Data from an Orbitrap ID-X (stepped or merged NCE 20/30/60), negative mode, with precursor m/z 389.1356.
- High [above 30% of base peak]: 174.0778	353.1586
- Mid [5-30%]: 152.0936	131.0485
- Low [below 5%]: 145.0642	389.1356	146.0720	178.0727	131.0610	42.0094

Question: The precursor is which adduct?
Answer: [M+Cl]-
Question: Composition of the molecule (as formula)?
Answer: C15H18N10O
Question: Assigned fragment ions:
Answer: 353.1586 C15H17N10O-, 174.0778 C8H8N5-, 152.0936 C6H10N5-
Question: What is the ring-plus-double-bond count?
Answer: 12
Question: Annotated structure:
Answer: Cc1nnnn1-c1cccc(NC(=O)NC2CCc3nnnn3CC2)c1
